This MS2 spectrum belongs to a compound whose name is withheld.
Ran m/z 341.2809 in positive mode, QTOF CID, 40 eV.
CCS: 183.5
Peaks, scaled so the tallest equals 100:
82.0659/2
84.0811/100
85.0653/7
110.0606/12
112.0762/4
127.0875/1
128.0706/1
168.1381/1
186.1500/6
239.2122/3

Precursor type [M+H]+; M(neutral) = 341.2809 - 1.0073 = 340.2736 Da.
There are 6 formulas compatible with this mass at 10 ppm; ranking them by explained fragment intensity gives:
C19H36N2O3 +3.0 ppm, 98%
C17H33FN6 -4.3 ppm, 77%
C24H36O -8.8 ppm, 5%
C12H33FN8O2 +7.6 ppm, 3%
For C19H36N2O3, m/z 186.1500 corresponds to C10H20NO2+; C17H33FN6 offers no such fragment.
Formula C19H36N2O3 matches the most product ion signal (+3.0 ppm, 3 rings plus double bonds).
How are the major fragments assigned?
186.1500 C10H20NO2+, loss of C9H17NO
112.0762 C6H10NO+, loss of C13H27NO2
110.0606 C6H8NO+, loss of C13H29NO2
85.0653 C5H9O+, loss of C14H28N2O2
84.0811 C5H10N+, loss of C14H27NO3; tetrahydropyridinium (piperidine type)
Here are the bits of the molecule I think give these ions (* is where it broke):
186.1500 *N1CCC(OCC2CCCO2)CC1
110.0606 *C(=O)N1CCC(*)CC1
85.0653 *CC1CCCO1
84.0811 *C1CCN(*)CC1
ID: C1CN(C(=O)NCC(CC)(CC)CC)CCC1OCC1CCCO1  FORMULA: C19H36N2O3
